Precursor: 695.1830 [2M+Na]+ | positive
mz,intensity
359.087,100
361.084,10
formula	C16H20N2O2S2
rdbe	8
instrument	Bruker timsTOF Pro 2
collision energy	60 eV
ccs	240.4
